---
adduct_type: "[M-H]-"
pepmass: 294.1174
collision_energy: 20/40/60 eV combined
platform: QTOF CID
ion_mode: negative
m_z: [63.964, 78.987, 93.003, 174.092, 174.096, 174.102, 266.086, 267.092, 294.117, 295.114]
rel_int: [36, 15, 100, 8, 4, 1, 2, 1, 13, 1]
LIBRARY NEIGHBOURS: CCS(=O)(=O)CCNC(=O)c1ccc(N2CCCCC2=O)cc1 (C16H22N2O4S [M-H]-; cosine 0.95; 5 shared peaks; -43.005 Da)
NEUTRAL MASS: 295.1242
CANDIDATE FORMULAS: C15H21NO3S (+1.6 ppm), C13H23F2NS2 (+2.3 ppm), C12H20ClF2N3O (-5.5 ppm), C14H24Cl2FN (-7.8 ppm); 22 CHNOPSFCl formulas within 10 ppm
FORMULA: C15H21NO3S
FRAGMENTS: 174.092 C11H12NO-; 93.003 C2H5O2S-; 78.987 CH3O2S-; 63.964 O2S-
GROUPS: amide, sulfone, benzene ring
SMILES: CCS(=O)(=O)CCNC(=O)c1ccc(C)c2c1CCC2
NAME: N-[2-(ethanesulfonyl)ethyl]-7-methyl-2,3-dihydro-1H-indene-4-carboxamide
